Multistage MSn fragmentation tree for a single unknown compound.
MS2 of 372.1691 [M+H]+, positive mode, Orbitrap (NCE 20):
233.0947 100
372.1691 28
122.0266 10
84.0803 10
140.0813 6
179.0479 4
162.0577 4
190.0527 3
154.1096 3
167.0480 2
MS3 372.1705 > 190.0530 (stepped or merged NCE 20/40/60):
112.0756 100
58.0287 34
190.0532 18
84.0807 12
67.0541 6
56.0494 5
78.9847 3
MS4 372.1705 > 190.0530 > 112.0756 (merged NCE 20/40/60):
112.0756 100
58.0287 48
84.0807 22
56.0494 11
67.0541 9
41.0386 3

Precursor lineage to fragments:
C15H26N5O4S+ -(C8H14N4O)-> C7H12NO3S+ -(CH2O2S)-> C6H10NO+
{"formula": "C15H25N5O4S", "smiles": "c1cnc(N(C)C)c(OC2CCCN(C(=O)CN(C)S(C)(=O)=O)C2)n1"}
